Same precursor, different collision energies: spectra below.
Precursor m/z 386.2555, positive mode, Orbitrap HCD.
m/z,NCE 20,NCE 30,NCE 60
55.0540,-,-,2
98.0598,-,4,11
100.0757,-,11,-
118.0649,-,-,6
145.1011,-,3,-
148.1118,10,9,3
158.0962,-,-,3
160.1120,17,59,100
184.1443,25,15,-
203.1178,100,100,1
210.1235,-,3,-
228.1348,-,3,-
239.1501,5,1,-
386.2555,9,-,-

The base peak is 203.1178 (C12H15N2O+) when the collision energy is low and 160.1120 (C11H14N+) when it is high.
1. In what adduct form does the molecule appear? [M+H]+
2. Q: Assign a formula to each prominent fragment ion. 203.1178 C12H15N2O+; 184.1443 C9H18N3O+; 160.1120 C11H14N+; 100.0757 C5H10NO+; 98.0598 C5H8NO+
3. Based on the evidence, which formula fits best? C21H31N5O2
4. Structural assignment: O=C(NCc1ccccc1N1CCCC1)N1CCN(C(=O)N2CCCC2)CC1
